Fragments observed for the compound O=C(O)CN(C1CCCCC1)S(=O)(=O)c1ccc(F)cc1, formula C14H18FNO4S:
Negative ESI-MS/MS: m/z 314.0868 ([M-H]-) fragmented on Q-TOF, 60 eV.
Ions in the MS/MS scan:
mz_values = [63.9629,95.0304,111.0252,158.9926]
intensity_values = [5,100,4,11]
ion = ["O2S-","C6H4F-","","C6H4FO2S-"]
Collision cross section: 170.2
